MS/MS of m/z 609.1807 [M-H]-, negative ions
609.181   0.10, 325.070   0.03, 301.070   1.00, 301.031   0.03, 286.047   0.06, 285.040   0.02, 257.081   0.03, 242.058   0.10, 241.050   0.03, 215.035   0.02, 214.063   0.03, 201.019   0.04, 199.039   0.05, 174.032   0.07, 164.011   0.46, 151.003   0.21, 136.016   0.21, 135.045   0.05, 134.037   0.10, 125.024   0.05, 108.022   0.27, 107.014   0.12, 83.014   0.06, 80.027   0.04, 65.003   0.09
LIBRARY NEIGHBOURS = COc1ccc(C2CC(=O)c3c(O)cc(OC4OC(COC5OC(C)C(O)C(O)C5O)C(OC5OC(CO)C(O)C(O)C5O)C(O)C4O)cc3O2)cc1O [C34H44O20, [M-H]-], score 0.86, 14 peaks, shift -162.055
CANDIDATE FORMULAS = C18H35ClF4N4O12 (+0.6 ppm), C28H34O15 (-2.9 ppm), C22H39Cl2F2N4O7P (-3.6 ppm); 448 CHNOPSFCl formulas within 5 ppm
FORMULA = C28H34O15
FRAGMENTS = 301.070 C16H13O6-, 164.011 C8H4O4-, 108.022 C6H4O2-
CLASS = Phenylpropanoids and polyketides > Flavonoids > Flavonoid glycosides
NP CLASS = Shikimates and Phenylpropanoids / Flavonoids
GROUPS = ketone, phenol, alcohol, methoxy, glycoside, benzene ring
SMILES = COc1ccc(C2CC(=O)c3c(O)cc(OC4OC(COC5OC(C)C(O)C(O)C5O)C(O)C(O)C4O)cc3O2)cc1O
NAME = hesperidin
MAIN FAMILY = Rutaceae
INSTRUMENT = Orbitrap ID-X, MSn scans merged into one pseudo-MS2
COLLISION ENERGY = merged NCE 20/30/40/60
